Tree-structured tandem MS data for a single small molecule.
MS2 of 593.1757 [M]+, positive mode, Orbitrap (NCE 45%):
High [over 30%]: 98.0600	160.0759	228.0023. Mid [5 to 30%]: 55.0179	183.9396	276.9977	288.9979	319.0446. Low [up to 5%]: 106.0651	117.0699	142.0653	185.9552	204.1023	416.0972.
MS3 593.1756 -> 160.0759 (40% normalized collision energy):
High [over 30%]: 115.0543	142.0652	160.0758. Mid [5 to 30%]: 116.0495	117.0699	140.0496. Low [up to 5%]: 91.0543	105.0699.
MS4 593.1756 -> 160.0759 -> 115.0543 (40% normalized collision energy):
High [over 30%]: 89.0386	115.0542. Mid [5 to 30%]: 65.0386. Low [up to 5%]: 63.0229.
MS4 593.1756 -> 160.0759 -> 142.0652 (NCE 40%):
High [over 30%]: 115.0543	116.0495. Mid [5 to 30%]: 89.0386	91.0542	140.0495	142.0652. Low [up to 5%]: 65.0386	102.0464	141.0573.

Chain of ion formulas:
C30H34BrN4O4+ -(C20H24BrN3O3)-> C10H10NO+ -(CH3NO)-> C9H7+
C30H34BrN4O4+ -(C20H24BrN3O3)-> C10H10NO+ -(H2O)-> C10H8N+
Q: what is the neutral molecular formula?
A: C30H34BrN4O4+
Q: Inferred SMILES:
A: c1cccc2c1CN(C(=O)OCCNC(=O)CCN(C(=O)c1cc(Br)c[n+](CCC)c1)c1ccccc1)CC2
